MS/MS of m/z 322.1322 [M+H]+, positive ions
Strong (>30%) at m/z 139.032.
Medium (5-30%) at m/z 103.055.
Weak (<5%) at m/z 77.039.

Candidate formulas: C16H20ClN3O2 (+1.6 ppm), C11H17F6N3O (-8.3 ppm), C11H18ClF2N7 (-9.7 ppm); 45 CHNOPSFCl formulas within 10 ppm. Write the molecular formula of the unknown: C16H20ClN3O2. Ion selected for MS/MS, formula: C16H21ClN3O2+. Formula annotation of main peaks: 139.032 C8H8Cl+, 103.055 C8H7+. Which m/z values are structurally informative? 77.039 = phenyl. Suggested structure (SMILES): Cc1cccc(Cl)c1CN1CC(O)C(Oc2cnn(C)c2)C1. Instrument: Bruker timsTOF Pro 2. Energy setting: 40 eV. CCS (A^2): 174.4.
